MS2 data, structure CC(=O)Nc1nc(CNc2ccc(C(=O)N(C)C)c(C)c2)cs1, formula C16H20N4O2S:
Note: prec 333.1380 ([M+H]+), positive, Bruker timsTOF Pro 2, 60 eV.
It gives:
113.017 (100%), 134.061 (29%), 72.045 (27%), 91.054 (24%), 70.995 (21%), 106.065 (16%), 86.006 (16%), 143.073 (12%), 142.066 (11%), 115.055 (7%), 69.045 (6%), 170.062 (6%), 201.050 (4%), 116.049 (4%), 174.039 (3%)
Collision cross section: 171.2
